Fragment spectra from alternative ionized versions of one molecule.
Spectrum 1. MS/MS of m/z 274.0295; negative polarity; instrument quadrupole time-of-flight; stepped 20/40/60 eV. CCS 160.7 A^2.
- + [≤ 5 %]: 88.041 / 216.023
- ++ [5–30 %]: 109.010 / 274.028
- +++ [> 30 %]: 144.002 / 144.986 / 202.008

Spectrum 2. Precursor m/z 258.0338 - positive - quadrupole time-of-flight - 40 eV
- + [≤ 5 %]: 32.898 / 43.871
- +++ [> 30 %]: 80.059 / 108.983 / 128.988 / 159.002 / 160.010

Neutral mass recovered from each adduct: 275.0368 from 274.0295 as [M-H]-, 275.0371 from 258.0338 as [M+H-H2O]+.
1. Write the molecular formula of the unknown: C11H11ClFNO4
2. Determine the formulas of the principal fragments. from the [M+H-H2O]+ precursor, 160.010 C7H6ClFO+, 159.002 C7H5ClFO+, 108.983 C6H2Cl+
3. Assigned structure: O(CC(=O)NCCC(=O)O)c1ccc(F)c(Cl)c1
4. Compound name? 3-[2-(3-chloro-4-fluorophenoxy)acetamido]propanoic acid
